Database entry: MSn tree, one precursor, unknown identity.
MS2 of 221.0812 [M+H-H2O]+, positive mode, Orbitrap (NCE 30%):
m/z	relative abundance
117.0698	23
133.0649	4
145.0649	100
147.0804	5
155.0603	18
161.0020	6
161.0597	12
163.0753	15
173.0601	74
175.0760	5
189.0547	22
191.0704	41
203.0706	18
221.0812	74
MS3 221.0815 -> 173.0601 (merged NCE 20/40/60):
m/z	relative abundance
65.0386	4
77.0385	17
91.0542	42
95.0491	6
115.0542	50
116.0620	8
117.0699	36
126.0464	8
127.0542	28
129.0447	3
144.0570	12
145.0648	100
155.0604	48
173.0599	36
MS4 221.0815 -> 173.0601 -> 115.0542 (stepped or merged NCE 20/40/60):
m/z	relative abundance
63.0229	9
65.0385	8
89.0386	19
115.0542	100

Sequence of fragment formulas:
C12H13O4+ -(CH4O2)-> C11H9O2+ -(C2H2O2)-> C9H7+
Q: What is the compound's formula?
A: C12H14O5
Q: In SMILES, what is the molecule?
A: COc1cc2c(c(O)c1CO)C(=O)CCC2O
